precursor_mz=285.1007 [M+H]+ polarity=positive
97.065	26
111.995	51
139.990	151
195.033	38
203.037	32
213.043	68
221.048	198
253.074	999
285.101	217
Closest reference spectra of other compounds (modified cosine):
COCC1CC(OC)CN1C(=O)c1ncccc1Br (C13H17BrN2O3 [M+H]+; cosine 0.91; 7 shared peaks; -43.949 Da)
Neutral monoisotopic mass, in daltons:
284.0928
Molecular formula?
C13H17ClN2O3
MS2 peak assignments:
253.074 C12H14ClN2O2+, 221.048 C11H10ClN2O+, 139.990 C6H3ClNO+
Which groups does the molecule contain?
amide; methoxy; pyridine; pyrrolidine; aryl chloride
Inferred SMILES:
COCC1CC(OC)CN1C(=O)c1ccc(Cl)cn1
Instrument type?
Bruker timsTOF Pro 2
Which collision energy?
20 eV
Collision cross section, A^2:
160.4
